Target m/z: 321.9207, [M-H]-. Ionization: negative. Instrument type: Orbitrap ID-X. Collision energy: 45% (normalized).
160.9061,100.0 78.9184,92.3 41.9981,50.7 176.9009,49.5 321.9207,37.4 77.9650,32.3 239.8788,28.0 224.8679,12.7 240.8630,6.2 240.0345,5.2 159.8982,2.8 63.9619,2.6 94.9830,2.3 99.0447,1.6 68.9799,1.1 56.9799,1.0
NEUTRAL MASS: 322.9285
FORMULA: C9H10BrNO3S2
FRAGMENTS: 239.8788 C4H3BrNO2S2-; 160.9061 C4H2BrS-; 78.9184 Br-; 77.9650 NO2S-; 41.9981 CNO-
RDBE: 5
SMILES: CC1(C(=O)NS(=O)(=O)c2cc(Br)cs2)CC1
